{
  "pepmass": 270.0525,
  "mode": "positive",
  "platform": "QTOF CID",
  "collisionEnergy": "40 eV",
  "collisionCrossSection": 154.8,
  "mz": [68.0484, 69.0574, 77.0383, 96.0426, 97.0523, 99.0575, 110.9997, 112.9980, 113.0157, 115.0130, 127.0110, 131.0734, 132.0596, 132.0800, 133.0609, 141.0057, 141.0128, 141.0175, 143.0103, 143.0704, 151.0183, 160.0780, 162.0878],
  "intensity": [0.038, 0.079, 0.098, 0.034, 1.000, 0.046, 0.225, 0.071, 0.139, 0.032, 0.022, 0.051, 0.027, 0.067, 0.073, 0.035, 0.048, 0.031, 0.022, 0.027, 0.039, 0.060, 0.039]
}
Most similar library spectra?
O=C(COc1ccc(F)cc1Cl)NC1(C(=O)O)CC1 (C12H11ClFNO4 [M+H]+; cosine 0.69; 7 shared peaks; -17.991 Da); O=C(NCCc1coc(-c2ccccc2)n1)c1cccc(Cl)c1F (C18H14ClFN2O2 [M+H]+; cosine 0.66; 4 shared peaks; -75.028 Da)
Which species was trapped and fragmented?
[M+H]+
Formula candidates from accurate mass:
C12H12ClNO4 (-1.0 ppm), C10H8FN3O5 (+1.6 ppm), C6H12F4NO4P (+4.5 ppm); 32 CHNOPSFCl formulas within 10 ppm
What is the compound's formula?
C12H12ClNO4
Output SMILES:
O=C(COc1ccccc1Cl)NC1(C(=O)O)CC1
